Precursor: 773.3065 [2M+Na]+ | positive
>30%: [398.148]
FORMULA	C22H21N3O3
FRAGMENTS	398.148 C22H21N3NaO3+
INSTRUMENT	Bruker timsTOF Pro 2
COLLISION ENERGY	40 eV
CCS	276.2
